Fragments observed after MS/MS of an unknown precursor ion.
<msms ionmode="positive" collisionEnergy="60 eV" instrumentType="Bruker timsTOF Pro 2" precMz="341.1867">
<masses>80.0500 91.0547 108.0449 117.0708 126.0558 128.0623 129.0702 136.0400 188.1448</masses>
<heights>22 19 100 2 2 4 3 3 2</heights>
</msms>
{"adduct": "[M+H]+", "formula": "C20H24N2O3", "smiles": "Cc1cc(O)nc(C(=O)N2CCC(CO)(Cc3ccccc3)CC2)c1"}
